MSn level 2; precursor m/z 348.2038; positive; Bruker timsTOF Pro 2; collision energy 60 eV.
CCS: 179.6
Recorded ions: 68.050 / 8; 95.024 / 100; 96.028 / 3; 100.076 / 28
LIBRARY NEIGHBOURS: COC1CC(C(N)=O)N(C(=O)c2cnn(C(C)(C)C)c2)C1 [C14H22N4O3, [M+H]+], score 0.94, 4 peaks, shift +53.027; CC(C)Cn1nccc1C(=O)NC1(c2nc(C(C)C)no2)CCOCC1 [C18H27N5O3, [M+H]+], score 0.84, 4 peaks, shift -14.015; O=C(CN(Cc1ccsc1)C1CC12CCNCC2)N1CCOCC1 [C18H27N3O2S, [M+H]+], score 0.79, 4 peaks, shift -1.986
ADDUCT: [M+H]+
NEUTRAL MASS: 347.1957
FORMULA: C17H25N5O3
NAME: 5-[(2R,4R)-4-methoxy-1-[1-(pentan-3-yl)-1H-pyrazole-5-carbonyl]pyrrolidin-2-yl]-3-methyl-1,2,4-oxadiazole
SMILES: CCC(CC)n1nccc1C(=O)N1CC(OC)CC1c1nc(C)no1
